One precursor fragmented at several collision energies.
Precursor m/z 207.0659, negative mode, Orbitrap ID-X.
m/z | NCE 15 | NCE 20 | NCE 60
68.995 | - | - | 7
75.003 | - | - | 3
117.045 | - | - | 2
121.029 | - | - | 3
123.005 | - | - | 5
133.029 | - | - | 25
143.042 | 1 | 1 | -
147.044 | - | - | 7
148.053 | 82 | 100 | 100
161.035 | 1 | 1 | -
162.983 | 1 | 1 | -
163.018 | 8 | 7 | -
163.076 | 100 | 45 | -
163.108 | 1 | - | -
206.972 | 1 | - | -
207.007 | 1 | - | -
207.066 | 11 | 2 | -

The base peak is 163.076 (C10H11O2-) when the collision energy is low and 148.053 (C9H8O2-) when it is high.
ADDUCT	[M-H]-
FRAGMENTS	163.076 C10H11O2-, 148.053 C9H8O2-, 133.029 C8H5O2-
FORMULA	C11H12O4
SMILES	COc1ccc2c(c1)CC(C(=O)O)CO2
